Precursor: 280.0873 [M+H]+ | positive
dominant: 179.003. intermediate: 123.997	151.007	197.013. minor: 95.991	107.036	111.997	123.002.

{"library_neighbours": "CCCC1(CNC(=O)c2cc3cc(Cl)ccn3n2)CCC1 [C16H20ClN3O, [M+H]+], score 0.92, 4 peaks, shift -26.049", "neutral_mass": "279.0790", "formula": "C11H13N5O2S", "precursor_ion": "C11H14N5O2S+", "fragments": "179.003 C6H3N4OS+, 151.007 C5H3N4S+", "name": "3-{4-[(3R)-3-methoxypyrrolidine-1-carbonyl]-1,3-thiazol-2-yl}-4H-1,2,4-triazole", "smiles": "COC1CCN(C(=O)c2csc(-c3nnc[nH]3)n2)C1", "instrument": "Bruker timsTOF Pro 2", "collision_energy": "40 eV"}
